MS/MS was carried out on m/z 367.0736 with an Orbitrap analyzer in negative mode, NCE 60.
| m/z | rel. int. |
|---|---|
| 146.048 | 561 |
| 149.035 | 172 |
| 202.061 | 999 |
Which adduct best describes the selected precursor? [M+Cl]-
Possible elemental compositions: C16H17ClN4O2 (+0.6 ppm), C11H22F2N2O3S2 (+0.6 ppm), C12H18FN4O4P (-2.3 ppm), C14H22ClN2O3P (-4.4 ppm), C12H10F2N10 (-4.8 ppm); 39 CHNOPSFCl formulas within 5 ppm
What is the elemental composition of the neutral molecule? C16H17ClN4O2
What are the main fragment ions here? 202.061 C10H8N3O2-
Equivalents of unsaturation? 10
Structure, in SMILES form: CN(Cc1cc(Cl)cn1C)C(=O)c1ccc2[nH]c(=O)n(C)c2c1
